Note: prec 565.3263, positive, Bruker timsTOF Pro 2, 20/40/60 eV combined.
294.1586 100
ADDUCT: [2M+Na]+
NEUTRAL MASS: 271.1685
FORMULA: C16H21N3O
PRECURSOR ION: C32H42N6NaO2+
FRAGMENTS: 294.1586 C16H21N3NaO+
RDBE: 8
